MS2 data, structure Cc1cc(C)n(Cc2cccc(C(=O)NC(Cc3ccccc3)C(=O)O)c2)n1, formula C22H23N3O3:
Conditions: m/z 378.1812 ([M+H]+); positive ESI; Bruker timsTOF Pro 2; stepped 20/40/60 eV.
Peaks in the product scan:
- 30-100%: 213.1031 378.1817
- 5-30%: 185.1082 209.0971 231.1137 236.1081
